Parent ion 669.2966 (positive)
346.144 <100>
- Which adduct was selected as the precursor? [2M+Na]+
- Which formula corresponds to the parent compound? C17H22FNO4
- Degrees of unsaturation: 7
- MS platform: Bruker timsTOF Pro 2
- CE: 20 eV
- Collision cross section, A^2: 264.1
